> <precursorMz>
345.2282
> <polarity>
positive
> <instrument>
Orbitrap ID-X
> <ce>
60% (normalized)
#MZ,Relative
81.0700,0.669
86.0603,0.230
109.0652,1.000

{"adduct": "[M+H]+", "formula": "C19H28N4O2", "smiles": "Cn1nc(C2CC2)cc1CNC(=O)C1CCCCC1N1CCCC1=O"}
